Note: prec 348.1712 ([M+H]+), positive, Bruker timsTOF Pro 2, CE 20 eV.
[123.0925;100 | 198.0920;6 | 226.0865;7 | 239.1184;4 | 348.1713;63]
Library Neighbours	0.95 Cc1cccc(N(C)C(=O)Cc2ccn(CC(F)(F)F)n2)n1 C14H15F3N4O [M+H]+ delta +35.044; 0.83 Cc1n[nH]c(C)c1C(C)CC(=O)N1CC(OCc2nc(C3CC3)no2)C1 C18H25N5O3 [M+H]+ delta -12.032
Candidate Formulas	C16H24F3N3S (-1.1 ppm), C21H21N3O2 (+1.6 ppm), C11H27FN3O6P (+5.1 ppm), C15H29ClF3NS (-6.4 ppm); 51 CHNOPSFCl formulas within 10 ppm
Formula	C21H21N3O2
Fragments	226.0865 C14H12NO2+; 198.0920 C13H12NO+; 123.0925 C7H11N2+
Smiles	Cc1cccc(N(C)C(=O)Cc2cccc(OCc3cccnc3)c2)n1
Name	N-methyl-N-(6-methylpyridin-2-yl)-2-{3-[(pyridin-3-yl)methoxy]phenyl}acetamide
